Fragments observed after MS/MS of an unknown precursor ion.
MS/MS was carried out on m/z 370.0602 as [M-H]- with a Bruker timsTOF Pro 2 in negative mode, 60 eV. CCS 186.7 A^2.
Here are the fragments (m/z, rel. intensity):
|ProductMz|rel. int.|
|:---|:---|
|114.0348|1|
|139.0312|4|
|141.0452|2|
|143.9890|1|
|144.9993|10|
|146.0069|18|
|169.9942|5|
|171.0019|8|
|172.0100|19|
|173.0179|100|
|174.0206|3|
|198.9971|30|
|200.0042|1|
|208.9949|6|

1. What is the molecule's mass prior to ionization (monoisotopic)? 371.0671
2. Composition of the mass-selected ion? C16H15ClF2N3OS-
3. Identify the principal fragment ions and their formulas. 208.9949 C9H6ClN2S-, 198.9971 C10H3N2OS-, 173.0179 C9H5N2S-
4. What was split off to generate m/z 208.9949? C7H9F2NO
5. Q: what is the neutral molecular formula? C16H16ClF2N3OS
6. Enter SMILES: O=C(Nc1ccc(-c2ccc(Cl)s2)nc1)N1CCCC(F)(F)CC1
